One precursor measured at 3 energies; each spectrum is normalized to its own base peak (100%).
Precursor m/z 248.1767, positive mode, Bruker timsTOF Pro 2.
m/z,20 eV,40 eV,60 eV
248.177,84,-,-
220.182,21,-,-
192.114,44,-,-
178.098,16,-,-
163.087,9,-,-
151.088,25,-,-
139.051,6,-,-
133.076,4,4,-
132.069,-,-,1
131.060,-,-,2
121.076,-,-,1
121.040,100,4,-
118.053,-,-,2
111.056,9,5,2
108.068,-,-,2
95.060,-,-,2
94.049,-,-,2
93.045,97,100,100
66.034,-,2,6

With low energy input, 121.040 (C6H5N2O+) is the prominent product ion; with high energy input, 93.045 (C5H5N2+) is.
- Give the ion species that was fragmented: [M+H]+
- Exercise: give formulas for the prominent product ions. 220.182 C13H22N3+; 192.114 C10H14N3O+; 178.098 C9H12N3O+; 121.040 C6H5N2O+; 93.045 C5H5N2+
- Write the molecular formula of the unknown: C14H21N3O
- Proposed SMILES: Cc1cnc(C(=O)N(CCC(C)C)C2CC2)cn1
